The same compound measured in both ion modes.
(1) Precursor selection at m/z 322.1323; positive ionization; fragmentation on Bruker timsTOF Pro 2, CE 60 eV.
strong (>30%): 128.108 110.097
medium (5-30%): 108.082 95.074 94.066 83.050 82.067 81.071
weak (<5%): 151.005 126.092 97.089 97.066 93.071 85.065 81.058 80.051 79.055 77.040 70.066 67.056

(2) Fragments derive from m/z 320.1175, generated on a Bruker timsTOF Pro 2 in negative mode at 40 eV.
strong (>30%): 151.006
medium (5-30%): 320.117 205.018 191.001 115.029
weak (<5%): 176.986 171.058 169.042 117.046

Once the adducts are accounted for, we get 321.1250 from 322.1323 as [M+H]+; 321.1248 from 320.1175 as [M-H]-.
{"formula": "C16H20ClN3O2", "fragments": "from the [M+H]+ precursor, 128.108 C7H14NO+; 110.097 C7H12N+; 95.074 C6H9N+; 94.066 C6H8N+; 83.050 C5H7O+", "smiles": "c1c(NC(=O)CCN2CCC(CO)CC2)ccc(C#N)c1Cl", "name": "N-(3-chloro-4-cyanophenyl)-3-[4-(hydroxymethyl)piperidin-1-yl]propanamide"}
